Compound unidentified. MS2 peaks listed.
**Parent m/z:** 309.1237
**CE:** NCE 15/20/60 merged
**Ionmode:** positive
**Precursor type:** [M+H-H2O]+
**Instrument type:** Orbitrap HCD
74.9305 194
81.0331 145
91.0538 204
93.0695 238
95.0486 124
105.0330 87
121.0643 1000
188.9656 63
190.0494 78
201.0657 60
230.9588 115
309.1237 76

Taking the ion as [M+H-H2O]+, the neutral mass is 309.1237 + 17.0033 = 326.1270 Da.
Formula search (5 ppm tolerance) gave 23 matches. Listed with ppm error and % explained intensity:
C18H18N2O4 +1.0 ppm, 84%
C11H18N8O2S -1.1 ppm, 84%
C15H19FN2O5 -2.5 ppm, 84%
Coverage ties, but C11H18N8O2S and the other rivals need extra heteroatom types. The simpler C18H18N2O4 is right (+1.0 ppm; RDBE 11).
Identify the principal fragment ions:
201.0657 C11H9N2O2+, loss of C7H8O
121.0643 C8H9O+, loss of C10H8N2O2
105.0330 C7H5O+, loss of C11H12N2O2
95.0486 C6H7O+, loss of C12H10N2O2
93.0695 C7H9+, loss of C11H8N2O3
91.0538 C7H7+, loss of C11H10N2O3
81.0331 C5H5O+, loss of C13H12N2O2
Fragments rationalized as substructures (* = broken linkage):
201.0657 *CNC(=O)c1cc(-c2ccccc2)on1
121.0643 *CC(*)(C)Cc1ccco1
105.0330 *C(*)(C)Cc1ccco1
81.0331 *Cc1ccco1
Compound: C(c1ccco1)C(C)(O)CNC(=O)c1cc(-c2ccccc2)on1; Formula: C18H18N2O4
